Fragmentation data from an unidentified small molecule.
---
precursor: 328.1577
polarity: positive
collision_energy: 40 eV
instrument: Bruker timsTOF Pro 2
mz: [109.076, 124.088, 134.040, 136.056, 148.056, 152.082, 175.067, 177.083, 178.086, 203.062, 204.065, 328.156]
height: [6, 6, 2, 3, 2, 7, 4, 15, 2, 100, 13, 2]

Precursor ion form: [M+H]+. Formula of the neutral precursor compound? C17H18FN5O. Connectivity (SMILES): Cc1nn(C)c(C)c1NC(=O)c1cnn(-c2ccc(F)cc2)c1C.
